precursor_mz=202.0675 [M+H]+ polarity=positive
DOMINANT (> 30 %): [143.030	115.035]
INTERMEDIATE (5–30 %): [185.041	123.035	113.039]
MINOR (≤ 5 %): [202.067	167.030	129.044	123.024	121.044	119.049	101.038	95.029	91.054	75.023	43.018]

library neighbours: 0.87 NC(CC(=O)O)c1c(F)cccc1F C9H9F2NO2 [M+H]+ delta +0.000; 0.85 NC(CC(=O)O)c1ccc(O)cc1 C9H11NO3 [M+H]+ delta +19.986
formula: C9H9F2NO2
fragments: 185.041 C9H7F2O2+; 115.035 C6H5F2+; 43.018 C2H3O+
name: (3R)-3-amino-3-(2,4-difluorophenyl)propanoic acid
smiles: NC(CC(=O)O)c1ccc(F)cc1F
instrument: Orbitrap ID-X
collision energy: merged NCE 15/20/60
